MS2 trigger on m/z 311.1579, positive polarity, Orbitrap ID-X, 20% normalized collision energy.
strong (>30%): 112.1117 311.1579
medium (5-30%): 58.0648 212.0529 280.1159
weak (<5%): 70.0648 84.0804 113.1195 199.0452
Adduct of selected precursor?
[M+H]+
So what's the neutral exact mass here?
310.1504
What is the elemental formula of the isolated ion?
C19H23N2S+
Formula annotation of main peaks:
280.1159 C18H18NS+; 112.1117 C7H14N+; 58.0648 C3H8N+
Fragment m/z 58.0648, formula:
C3H8N+
Which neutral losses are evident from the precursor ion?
CH5N (methylamine) to 280.1159
Provide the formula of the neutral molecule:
C19H22N2S
From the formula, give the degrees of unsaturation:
10
Compound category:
Phenothiazines
Which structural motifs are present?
tertiary amine, aniline nitrogen, benzene ring, piperidine
SMILES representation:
CN1CCCC(CN2c3ccccc3Sc3ccccc32)C1
What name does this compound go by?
Pecazine
